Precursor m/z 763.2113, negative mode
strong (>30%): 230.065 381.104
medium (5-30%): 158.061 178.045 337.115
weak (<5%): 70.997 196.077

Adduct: [2M-H]-
Formula: C19H18N4O3S
Precursor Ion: C38H35N8O6S2-
Fragments: 178.045 C8H8N3S-; 158.061 C10H8NO-
Rdbe: 13
Smiles: Cc1nc(-c2cnn(C)c2)sc1C(=O)N1Cc2ccccc2CC1C(=O)O
Instrument: Bruker timsTOF Pro 2
Collision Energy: 20/40/60 eV combined
Ccs: 263.9
